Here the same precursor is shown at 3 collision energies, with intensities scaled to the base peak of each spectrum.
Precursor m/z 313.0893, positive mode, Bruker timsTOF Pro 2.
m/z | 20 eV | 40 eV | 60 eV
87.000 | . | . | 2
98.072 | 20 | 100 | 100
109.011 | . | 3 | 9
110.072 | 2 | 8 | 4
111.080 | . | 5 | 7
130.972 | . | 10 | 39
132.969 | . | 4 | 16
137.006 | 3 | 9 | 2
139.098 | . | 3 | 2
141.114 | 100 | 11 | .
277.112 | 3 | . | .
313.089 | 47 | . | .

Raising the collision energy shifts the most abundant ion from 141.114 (C6H13N4+) to 98.072 (C4H8N3+).
- Identify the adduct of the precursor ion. [M+H]+
- Fragment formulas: 141.114 C6H13N4+, 130.972 C5H4ClS+, 98.072 C4H8N3+
- Empirical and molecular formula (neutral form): C13H17ClN4OS
- What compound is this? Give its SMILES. Cc1nnc(CN(C)C(=O)CCc2ccc(Cl)s2)n1C
